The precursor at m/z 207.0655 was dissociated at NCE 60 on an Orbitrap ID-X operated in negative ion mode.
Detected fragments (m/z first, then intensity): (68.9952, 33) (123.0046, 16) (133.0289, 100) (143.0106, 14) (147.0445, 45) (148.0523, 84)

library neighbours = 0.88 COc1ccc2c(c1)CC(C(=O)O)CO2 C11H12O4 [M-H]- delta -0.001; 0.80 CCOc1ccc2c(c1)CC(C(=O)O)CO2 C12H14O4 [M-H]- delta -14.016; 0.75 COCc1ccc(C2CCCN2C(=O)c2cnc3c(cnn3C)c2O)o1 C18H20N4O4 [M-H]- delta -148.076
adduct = [M-H]-
candidate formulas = C9H14F2OS (-2.7 ppm), C12H13FS (+2.8 ppm), C11H12O4 (-3.8 ppm); 5 CHNOPSFCl formulas within 5 ppm
formula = C11H12O4
precursor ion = C11H11O4-
fragments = 148.0523 C9H8O2-, 147.0445 C9H7O2-, 133.0289 C8H5O2-
smiles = COc1cccc2c1OCC(C(=O)O)C2
